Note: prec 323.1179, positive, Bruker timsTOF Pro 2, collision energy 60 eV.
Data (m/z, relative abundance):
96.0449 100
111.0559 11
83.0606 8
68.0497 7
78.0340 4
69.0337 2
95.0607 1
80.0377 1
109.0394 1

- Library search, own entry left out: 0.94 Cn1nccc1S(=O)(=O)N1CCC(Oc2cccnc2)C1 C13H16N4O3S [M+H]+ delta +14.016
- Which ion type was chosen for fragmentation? [M+H]+
- What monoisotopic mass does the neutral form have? 322.1100
- Which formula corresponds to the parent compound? C14H18N4O3S
- Annotated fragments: 96.0449 C5H6NO+; 83.0606 C4H7N2+; 68.0497 C4H6N+
- Which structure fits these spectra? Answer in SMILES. Cc1cnn(C)c1S(=O)(=O)N1CCC(Oc2ccncc2)C1
